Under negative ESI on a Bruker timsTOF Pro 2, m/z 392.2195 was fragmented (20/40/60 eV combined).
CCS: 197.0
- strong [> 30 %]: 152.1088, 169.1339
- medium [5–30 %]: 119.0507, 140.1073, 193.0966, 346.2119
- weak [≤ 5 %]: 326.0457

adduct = [M+HCOO]-
formula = C19H29N3O3
smiles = O=C(CCNC(=O)NC(C)c1ccccc1OC)NC1CCCCC1
